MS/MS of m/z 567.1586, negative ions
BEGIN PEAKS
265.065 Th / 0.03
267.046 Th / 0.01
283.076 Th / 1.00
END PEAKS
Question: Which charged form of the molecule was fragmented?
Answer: [2M-H]-
Question: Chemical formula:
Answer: C12H16N2O4S
Question: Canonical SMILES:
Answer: Cc1c(C(=O)N2CC(C)(O)C2)cccc1S(N)(=O)=O
Question: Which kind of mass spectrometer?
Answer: Bruker timsTOF Pro 2
Question: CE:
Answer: 20 eV
Question: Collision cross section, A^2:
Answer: 222.3
